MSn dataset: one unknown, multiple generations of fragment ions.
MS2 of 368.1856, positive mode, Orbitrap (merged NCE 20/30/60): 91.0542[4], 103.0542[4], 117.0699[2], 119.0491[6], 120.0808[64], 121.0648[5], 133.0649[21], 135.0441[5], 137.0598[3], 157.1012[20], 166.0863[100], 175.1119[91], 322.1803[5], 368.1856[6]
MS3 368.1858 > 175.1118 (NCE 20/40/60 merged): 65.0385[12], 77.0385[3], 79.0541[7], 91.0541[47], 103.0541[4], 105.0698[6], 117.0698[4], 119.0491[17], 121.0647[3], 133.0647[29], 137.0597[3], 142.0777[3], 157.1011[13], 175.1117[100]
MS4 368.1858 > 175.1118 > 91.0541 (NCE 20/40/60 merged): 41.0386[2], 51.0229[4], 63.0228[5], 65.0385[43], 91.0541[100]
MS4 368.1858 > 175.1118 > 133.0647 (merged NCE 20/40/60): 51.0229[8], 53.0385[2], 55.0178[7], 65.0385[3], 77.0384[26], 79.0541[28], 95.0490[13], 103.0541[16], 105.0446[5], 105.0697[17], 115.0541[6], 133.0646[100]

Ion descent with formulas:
C22H26NO4+ -(C10H11NO3)-> C12H15O+ -(C5H8O)-> C7H7+
C22H26NO4+ -(C10H11NO3)-> C12H15O+ -(C3H6)-> C9H9O+
ADDUCT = [M+H]+
FORMULA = C22H25NO4
CLASS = Carboxylic acids and derivatives
SMILES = CC1(C)CCc2cc(CC(=O)NC(Cc3ccccc3)C(=O)O)ccc2O1
